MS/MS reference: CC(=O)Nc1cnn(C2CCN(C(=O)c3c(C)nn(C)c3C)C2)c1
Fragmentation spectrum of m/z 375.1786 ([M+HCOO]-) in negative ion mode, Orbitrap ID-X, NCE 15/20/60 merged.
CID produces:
m/z (Th)	Relative intensity	Annotation
44.9977	1.00
108.0197	0.02	C4H2N3O-
124.0508	0.10
329.1730	0.36	C16H21N6O2-
